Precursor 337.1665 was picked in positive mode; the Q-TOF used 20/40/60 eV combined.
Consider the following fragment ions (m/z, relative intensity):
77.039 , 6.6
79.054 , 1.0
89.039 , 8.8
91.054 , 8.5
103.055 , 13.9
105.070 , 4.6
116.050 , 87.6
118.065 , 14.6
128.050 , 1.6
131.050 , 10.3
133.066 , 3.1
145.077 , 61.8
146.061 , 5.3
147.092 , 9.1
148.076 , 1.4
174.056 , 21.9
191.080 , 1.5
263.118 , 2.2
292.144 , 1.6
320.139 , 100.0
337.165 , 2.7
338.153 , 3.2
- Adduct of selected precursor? [M+H]+
- PRECURSOR_FORMULA: C19H21N4O2+
- Peak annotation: 320.139 C19H18N3O2+; 174.056 C10H8NO2+; 147.092 C9H11N2+; 145.077 C9H9N2+; 131.050 C9H7O+; 118.065 C8H8N+; 116.050 C8H6N+; 103.055 C8H7+
- Label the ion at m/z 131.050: C9H7O+
- what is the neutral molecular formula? C19H20N4O2
- Which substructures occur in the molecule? amide; nitrile; urea; benzene ring
- Which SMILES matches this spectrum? CN(Cc1cccc(C#N)c1)C(=O)NCCc1cccc(C(N)=O)c1
